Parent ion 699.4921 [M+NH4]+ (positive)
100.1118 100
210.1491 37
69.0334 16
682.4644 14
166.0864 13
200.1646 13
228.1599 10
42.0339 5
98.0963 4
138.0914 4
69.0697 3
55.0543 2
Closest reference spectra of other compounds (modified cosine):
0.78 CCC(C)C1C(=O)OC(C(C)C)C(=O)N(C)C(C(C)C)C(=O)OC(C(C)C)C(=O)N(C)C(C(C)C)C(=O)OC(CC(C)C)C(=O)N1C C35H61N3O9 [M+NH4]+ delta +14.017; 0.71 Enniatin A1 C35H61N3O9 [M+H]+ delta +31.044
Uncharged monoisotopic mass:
681.4564
Based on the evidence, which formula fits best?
C36H63N3O9
Which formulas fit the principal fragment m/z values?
682.4644 C36H64N3O9+
What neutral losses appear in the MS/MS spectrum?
H3N (ammonia from the adduct) to 682.4644
Classification:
Organic acids and derivatives > Peptidomimetics > Depsipeptides
Give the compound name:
Enniatin A
Can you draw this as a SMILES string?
CCC(C)C1C(=O)OC(C(C)C)C(=O)N(C)C(C(C)CC)C(=O)OC(C(C)C)C(=O)N(C)C(C(C)CC)C(=O)OC(C(C)C)C(=O)N1C
Instrument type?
Orbitrap ID-X, MSn scans merged into one pseudo-MS2
Collision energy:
merged NCE 15/20/40/60
